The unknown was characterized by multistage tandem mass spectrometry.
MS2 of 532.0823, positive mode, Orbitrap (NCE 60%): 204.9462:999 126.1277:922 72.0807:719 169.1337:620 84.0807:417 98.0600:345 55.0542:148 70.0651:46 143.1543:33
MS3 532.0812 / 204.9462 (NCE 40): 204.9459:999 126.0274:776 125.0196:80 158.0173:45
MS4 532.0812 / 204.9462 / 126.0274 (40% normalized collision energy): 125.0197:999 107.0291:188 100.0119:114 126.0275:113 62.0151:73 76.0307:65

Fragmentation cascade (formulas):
C20H25BrF2N5O3S+, minus C13H21N5O3S gives C7H4BrF2+, minus Br gives C7H4F2+
What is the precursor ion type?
[M+H]+
Identify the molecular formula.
C20H24BrF2N5O3S
Name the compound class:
Thiazoles
What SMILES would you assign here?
NC(=O)c1c(OCc2c(F)cc(Br)cc2F)nsc1NC(=O)NCCCCN1CCCC1
